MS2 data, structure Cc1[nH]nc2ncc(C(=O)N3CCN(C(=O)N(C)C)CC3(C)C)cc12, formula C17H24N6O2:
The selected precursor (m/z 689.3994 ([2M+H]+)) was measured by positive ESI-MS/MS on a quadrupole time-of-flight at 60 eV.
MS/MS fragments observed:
over 30% at m/z 160.0516 [C8H6N3O+].
5 to 30% at m/z 98.0963 [C6H12N+], 143.1199, 203.0931 [C10H11N4O+].
